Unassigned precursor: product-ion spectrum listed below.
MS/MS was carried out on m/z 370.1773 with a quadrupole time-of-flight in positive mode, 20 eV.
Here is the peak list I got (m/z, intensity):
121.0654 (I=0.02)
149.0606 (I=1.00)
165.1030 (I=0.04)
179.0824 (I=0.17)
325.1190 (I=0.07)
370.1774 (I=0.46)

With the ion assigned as [M+H]+, the free molecule has mass 370.1773 - 1.0073 = 369.1700.
With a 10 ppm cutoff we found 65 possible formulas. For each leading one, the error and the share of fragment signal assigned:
C17H24FN3O5 +0.1 ppm, 100%
C13H23N9O2S +1.3 ppm, 100%
C18H28NO5P -1.3 ppm, 100%
C19H28ClNO4 -1.8 ppm, 100%
C20H23N3O4 +3.2 ppm, 100%
Tied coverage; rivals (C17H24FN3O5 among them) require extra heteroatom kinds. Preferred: C20H23N3O4, +3.2 ppm, RDBE 11.
Peak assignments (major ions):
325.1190 C18H17N2O4+, loss of dimethylamine or ethylamine (C2H7N)
179.0824 C9H11N2O2+, loss of C11H13NO2
165.1030 C9H13N2O+, loss of C11H11NO3
149.0606 C9H9O2+, loss of C11H15N3O2
The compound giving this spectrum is 5-[2-(3-ethoxybenzoyl)-2-azabicyclo[2.1.1]hexan-5-yl]-N,N-dimethyl-1,3-oxazole-4-carboxamide, C20H23N3O4, SMILES CCOc1cccc(C(=O)N2CC3CC2C3c2ocnc2C(=O)N(C)C)c1.
No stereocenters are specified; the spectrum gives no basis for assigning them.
